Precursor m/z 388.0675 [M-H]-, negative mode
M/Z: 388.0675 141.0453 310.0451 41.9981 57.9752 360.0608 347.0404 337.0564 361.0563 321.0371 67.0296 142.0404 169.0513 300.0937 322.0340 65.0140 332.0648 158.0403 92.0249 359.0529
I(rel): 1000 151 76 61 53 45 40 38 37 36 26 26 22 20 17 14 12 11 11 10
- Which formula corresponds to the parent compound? C20H12FN5OS
- Which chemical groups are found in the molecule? benzene ring, pyridine, thiophene, pyrazole, pyrimidine, aryl fluoride
- Compound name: 6-(4-fluorophenyl)-2-[2-(1H-pyrazol-1-yl)pyridin-4-yl]-3H,4H-thieno[3,2-d]pyrimidin-4-one
- Best-matching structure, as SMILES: O=c1[nH]c(-c2ccnc(-n3cccn3)c2)nc2cc(-c3ccc(F)cc3)sc12
- Instrument: Orbitrap ID-X
- CE: NCE 20/60 merged
